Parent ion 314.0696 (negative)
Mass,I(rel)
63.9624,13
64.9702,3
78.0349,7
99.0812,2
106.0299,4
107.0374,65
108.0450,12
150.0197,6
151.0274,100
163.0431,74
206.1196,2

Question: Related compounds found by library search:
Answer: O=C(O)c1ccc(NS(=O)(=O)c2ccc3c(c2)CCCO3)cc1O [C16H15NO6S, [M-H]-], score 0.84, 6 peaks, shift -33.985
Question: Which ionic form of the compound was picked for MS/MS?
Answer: [M-H]-
Question: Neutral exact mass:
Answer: 315.0777
Question: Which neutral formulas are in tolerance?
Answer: C13H17NO6S (-2.5 ppm), C14H13ClF3N3 (+5.9 ppm), C12H17F4NS2 (+9.6 ppm); 54 CHNOPSFCl formulas within 10 ppm
Question: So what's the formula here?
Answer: C13H17NO6S
Question: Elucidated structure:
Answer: O=C(O)c1cccc(NS(=O)(=O)CC2CCCCO2)c1O
Question: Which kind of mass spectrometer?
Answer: Bruker timsTOF Pro 2
Question: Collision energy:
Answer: 40 eV
Question: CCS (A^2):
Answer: 163.8
